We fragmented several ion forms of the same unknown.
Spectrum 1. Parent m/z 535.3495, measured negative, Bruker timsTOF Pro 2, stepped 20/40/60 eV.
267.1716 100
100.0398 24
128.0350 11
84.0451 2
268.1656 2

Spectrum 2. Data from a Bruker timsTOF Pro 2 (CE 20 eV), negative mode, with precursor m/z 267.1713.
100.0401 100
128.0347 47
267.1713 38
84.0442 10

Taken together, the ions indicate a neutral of 268.1784 from 535.3495 as [2M-H]-; 268.1786 from 267.1713 as [M-H]-.
Neutral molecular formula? C14H24N2O3. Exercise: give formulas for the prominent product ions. from the [M-H]- precursor, 128.0347 C5H6NO3-, 100.0401 C4H6NO2-, 84.0442 C4H6NO-. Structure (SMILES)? CN(CC(=O)O)CC(=O)N1CCCC2CCCCC21. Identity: 2-{[2-(decahydroquinolin-1-yl)-2-oxoethyl](methyl)amino}acetic acid.
